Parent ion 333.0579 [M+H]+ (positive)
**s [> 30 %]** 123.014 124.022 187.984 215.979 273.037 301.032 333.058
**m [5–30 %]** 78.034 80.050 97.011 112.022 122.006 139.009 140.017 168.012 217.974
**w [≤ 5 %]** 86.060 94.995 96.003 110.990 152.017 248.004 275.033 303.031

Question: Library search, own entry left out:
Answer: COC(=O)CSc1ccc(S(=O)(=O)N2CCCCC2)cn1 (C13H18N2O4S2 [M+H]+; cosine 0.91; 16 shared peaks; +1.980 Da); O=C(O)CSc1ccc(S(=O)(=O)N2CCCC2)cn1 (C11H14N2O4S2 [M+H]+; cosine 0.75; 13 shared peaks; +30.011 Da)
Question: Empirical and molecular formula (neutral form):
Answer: C12H16N2O5S2
Question: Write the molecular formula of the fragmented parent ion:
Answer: C12H17N2O5S2+
Question: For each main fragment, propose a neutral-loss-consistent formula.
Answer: 301.032 C11H13N2O4S2+, 215.979 C7H6NO3S2+, 187.984 C6H6NO2S2+, 124.022 C6H6NS+, 123.014 C6H5NS+
Question: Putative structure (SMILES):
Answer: c1(S(=O)(=O)N2CCOCC2)ccc(SCC(=O)OC)nc1
Question: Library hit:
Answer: methyl 2-{[5-(morpholine-4-sulfonyl)pyridin-2-yl]sulfanyl}acetate
Question: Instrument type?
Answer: Bruker timsTOF Pro 2
Question: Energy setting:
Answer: 20/40/60 eV combined
Question: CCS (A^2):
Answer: 174.7
